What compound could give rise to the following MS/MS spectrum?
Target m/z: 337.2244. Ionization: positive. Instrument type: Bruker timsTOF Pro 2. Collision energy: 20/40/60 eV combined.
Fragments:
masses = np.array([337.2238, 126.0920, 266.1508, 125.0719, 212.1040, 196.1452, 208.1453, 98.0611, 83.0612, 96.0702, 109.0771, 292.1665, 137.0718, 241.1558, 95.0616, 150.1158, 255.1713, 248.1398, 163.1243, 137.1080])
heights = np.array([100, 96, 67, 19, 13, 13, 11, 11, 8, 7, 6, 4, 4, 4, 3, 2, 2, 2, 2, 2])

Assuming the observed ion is [M+H]+, M is 337.2244 - 1.0073 = 336.2171 Da.
Of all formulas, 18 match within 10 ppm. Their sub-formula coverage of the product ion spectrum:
C17H28N4O3 +2.9 ppm, 98%
C11H29N8O2P +6.0 ppm, 94%
C10H25FN10O2 +7.5 ppm, 96%
Fragment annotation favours C17H28N4O3, with a +2.9 ppm error and RDBE of 6.
Explaining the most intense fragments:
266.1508 C13H20N3O3+, loss of C4H9N
212.1040 C9H14N3O3+, loss of C8H15N
208.1453 C11H18N3O+, loss of C6H11NO2
196.1452 C10H18N3O+, loss of C7H11NO2
126.0920 C7H12NO+, loss of C10H17N3O2
125.0719 C6H9N2O+, loss of C11H20N2O2
98.0611 C5H8NO+, loss of C12H21N3O2
Cleaved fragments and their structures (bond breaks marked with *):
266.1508 *OC(CNC(=O)COCC1CC1)C(*)c1cncn1C
208.1453 *CC1OCCN(CC)C1c1cncn1C
196.1452 *C1OCCN(CC)C1c1cncn1C
126.0920 *CC1OCCN(CC)C1*
Conclusion: 2-(cyclopropylmethoxy)-N-{[(2S,3S)-4-ethyl-3-(1-methyl-1H-imidazol-5-yl)morpholin-2-yl]methyl}acetamide, C17H28N4O3, CCN1CCOC(CNC(=O)COCC2CC2)C1c1cncn1C.
